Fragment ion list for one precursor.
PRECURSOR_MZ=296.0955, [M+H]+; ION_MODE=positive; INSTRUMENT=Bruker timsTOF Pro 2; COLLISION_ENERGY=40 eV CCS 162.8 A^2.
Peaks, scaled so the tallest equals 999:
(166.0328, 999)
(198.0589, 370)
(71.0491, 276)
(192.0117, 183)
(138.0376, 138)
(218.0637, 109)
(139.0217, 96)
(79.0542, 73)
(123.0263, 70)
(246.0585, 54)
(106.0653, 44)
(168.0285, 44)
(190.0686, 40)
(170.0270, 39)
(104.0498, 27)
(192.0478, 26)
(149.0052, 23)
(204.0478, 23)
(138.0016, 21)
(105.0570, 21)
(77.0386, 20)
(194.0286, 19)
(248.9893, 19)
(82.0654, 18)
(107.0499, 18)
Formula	C14H17NO4S
Name	methyl 2-(oxolane-2-amido)-4H,5H,6H-cyclopenta[b]thiophene-3-carboxylate
Smiles	COC(=O)c1c(NC(=O)C2CCCO2)sc2c1CCC2
